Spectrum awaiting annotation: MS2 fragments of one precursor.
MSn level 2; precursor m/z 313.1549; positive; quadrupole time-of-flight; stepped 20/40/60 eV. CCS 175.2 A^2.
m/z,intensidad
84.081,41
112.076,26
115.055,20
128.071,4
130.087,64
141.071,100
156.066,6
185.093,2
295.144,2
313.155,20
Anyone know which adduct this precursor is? [M+H]+. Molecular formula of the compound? C18H20N2O3. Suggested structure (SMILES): O=C(O)C1CCCN(C(=O)NCc2ccc3ccccc3c2)C1.
